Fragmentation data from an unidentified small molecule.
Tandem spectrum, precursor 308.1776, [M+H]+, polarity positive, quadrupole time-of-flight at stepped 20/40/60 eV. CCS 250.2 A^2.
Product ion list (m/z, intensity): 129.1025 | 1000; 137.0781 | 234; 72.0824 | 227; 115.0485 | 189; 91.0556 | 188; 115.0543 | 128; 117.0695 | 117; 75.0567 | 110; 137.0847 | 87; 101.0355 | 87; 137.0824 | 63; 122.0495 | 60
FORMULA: C16H22FN3O2
SMILES: Cc1ccc(C(C)NC(=O)NCC(=O)NCC2CC2)cc1F
